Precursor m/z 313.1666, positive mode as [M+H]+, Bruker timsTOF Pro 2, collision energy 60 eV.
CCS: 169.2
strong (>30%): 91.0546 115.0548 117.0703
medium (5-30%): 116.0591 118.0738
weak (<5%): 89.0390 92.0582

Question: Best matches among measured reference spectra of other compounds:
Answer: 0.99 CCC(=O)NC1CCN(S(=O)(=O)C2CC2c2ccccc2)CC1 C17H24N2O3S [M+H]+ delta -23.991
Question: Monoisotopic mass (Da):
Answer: 312.1586
Question: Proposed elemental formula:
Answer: C17H20N4O2
Question: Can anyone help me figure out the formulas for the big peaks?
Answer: 117.0703 C9H9+; 115.0548 C9H7+; 91.0546 C7H7+
Question: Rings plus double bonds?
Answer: 10
Question: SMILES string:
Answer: Cn1cnnc1C1CN(C(=O)C2(c3ccccc3)CC2)CCO1
